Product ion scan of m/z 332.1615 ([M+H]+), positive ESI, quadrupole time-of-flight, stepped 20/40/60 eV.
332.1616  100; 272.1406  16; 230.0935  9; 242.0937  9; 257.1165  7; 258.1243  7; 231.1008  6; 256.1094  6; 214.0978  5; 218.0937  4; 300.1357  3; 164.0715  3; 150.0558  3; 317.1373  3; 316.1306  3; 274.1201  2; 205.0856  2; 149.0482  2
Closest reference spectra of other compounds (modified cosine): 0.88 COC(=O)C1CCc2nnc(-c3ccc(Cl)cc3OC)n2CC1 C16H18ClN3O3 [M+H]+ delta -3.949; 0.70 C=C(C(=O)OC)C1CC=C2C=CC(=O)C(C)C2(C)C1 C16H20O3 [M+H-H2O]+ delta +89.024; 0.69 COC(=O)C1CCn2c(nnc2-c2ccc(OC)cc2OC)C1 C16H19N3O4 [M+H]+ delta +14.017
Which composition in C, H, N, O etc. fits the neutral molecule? C17H21N3O4
Which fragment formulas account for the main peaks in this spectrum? 272.1406 C15H18N3O2+; 258.1243 C14H16N3O2+; 256.1094 C14H14N3O2+; 242.0937 C13H12N3O2+; 230.0935 C12H12N3O2+
Precursor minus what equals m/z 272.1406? C2H4O2
Enter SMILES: COC(=O)C1CCc2nnc(-c3ccc(OC)cc3OC)n2CC1
